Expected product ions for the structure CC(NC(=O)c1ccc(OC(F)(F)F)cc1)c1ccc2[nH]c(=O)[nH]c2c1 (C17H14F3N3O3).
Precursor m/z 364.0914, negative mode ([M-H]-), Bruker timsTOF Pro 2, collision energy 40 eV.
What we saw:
# +++ (>30%)
159.057 [C9H7N2O-]
# ++ (5-30%)
158.049, 204.028 [C8H5F3NO2-]
# + (<5%)
131.062 [C8H7N2-]
CCS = 193.2
